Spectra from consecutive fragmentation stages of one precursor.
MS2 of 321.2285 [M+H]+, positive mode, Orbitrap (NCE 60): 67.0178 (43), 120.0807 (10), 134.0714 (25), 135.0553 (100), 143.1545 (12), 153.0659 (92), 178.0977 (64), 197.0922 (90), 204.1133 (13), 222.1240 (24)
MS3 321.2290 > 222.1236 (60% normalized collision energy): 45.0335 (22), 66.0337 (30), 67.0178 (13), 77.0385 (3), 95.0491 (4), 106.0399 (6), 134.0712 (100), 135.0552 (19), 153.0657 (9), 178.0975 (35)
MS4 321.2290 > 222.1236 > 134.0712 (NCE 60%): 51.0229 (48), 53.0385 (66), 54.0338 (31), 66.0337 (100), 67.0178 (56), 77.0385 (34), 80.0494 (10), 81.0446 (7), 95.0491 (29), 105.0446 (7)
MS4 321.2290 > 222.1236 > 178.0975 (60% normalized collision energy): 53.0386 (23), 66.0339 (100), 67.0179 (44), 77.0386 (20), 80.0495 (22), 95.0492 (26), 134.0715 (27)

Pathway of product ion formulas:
C17H29N4O2+ -(C6H13N)-> C11H16N3O2+ -(C4H8O2)-> C7H8N3+
C17H29N4O2+ -(C6H13N)-> C11H16N3O2+ -(C2H4O)-> C9H12N3O+
Question: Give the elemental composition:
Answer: C17H28N4O2
Question: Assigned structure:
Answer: C1(C)Cc2c(C(=O)N3CCN(CC(C)C)CC3)n[nH]c2C(C)O1
